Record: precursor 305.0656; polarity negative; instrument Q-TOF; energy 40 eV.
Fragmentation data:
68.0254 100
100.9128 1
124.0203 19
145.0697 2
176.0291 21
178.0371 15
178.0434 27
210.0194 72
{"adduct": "[M-H]-", "formula": "C12H14N6S2", "smiles": "Cc1sc2nc(SCCn3cncn3)nc(N)c2c1C", "name": "5,6-dimethyl-2-{[2-(1H-1,2,4-triazol-1-yl)ethyl]sulfanyl}thieno[2,3-d]pyrimidin-4-amine"}
